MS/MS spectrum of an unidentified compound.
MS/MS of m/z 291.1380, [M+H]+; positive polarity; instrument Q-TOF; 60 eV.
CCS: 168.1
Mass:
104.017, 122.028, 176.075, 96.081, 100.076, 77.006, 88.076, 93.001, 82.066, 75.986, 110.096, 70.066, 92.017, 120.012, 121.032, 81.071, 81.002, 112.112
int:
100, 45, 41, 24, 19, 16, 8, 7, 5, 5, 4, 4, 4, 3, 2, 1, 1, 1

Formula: C12H22N2O4S
Smiles: CC1CCS(=O)(=O)CCN1CC(=O)N1CCOCC1
